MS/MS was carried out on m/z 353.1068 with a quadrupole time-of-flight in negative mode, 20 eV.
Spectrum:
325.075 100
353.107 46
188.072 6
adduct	[M-H]-
formula	C20H19ClN2O2
fragments	325.075 C18H14ClN2O2-
smiles	O=C1CCc2cc(C(=O)NC3(c4ccc(Cl)cc4)CCC3)ccc2N1
